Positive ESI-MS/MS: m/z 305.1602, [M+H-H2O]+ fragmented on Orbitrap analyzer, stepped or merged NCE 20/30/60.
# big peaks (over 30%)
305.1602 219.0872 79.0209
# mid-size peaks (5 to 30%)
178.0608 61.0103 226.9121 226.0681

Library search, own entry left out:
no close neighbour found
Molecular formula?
C15H22N4O4
Interpreted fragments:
219.0872 C10H11N4O2+, 178.0608 C8H8N3O2+
What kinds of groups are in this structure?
amide, alcohol, pyrazole, pyrimidine
Top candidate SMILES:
Cc1[nH]c2cc(=O)[nH]n2c(=O)c1CCC(=O)NC(CO)C(C)C
